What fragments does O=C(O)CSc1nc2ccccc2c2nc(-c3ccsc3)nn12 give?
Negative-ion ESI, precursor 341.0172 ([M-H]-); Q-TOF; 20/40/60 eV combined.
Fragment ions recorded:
156.032 = 96
165.047 = 118
191.063 = 85
251.039 = 925
263.044 = 105
267.034 = 1000
283.009 = 126
297.028 = 870
Ion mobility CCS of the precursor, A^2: 247.6
